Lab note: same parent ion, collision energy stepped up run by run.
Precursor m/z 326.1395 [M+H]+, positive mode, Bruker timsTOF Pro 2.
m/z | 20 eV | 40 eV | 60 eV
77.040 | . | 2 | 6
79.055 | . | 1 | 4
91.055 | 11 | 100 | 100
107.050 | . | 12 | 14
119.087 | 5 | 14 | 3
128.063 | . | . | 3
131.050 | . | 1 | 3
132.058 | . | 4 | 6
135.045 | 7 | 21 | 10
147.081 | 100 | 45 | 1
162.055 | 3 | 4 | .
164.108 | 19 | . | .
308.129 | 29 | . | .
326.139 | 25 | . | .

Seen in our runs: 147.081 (C10H11O+) tops the low-energy scan, 91.055 (C7H7+) tops the high-energy scan.
FRAGMENTS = 308.129 C19H18NO3+; 164.108 C10H14NO+; 147.081 C10H11O+; 135.045 C8H7O2+; 119.087 C9H11+; 107.050 C7H7O+; 91.055 C7H7+
FORMULA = C19H19NO4
SMILES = C(C)(NC(=O)Cc1cccc(C(=O)O)c1)C1COc2ccccc21
